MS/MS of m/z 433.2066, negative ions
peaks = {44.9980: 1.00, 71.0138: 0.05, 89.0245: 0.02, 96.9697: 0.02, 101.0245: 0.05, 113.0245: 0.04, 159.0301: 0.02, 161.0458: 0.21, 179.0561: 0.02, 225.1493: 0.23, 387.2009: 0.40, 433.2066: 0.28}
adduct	[M+HCOO]-
formula	C19H32O8
fragments	387.2009 C19H31O8-; 225.1493 C13H21O3-; 161.0458 C6H9O5-; 71.0138 C3H3O2-; 44.9980 CHO2-
class	Fatty acyl glycosides
name	Dihydroroseoside
smiles	CC(C=CC1(O)C(C)CC(=O)CC1(C)C)OC1OC(CO)C(O)C(O)C1O
instrument	Orbitrap ID-X
collision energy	NCE 20%
